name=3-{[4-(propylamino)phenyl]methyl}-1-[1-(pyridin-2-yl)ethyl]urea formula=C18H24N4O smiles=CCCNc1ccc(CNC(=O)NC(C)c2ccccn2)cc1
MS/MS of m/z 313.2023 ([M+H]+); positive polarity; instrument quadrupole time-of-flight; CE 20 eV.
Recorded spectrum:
30-100%: 148.113. 5-30%: 149.073; 123.092. 0-5%: 106.066.
CCS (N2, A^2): 180.7
